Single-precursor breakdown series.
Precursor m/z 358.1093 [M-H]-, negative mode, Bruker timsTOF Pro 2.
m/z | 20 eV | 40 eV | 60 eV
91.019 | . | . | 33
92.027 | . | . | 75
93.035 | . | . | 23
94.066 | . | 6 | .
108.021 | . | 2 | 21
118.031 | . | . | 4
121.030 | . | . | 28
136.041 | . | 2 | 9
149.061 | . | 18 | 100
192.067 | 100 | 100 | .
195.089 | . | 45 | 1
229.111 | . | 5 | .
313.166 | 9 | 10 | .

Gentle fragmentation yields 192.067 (C10H10NO3-) as the main ion, while stronger fragmentation makes 149.061 (C9H9O2-) the main ion.
1. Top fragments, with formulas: 195.089 C10H13NO3-, 192.067 C10H10NO3-, 149.061 C9H9O2-, 121.030 C7H5O2-, 108.021 C6H4O2-, 93.035 C6H5O-, 92.027 C6H4O-, 91.019 C6H3O-
2. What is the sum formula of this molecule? C19H18FNO5
3. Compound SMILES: O=C(NCC(C(=O)O)c1ccc(F)cc1)c1cccc2c1OCCCO2
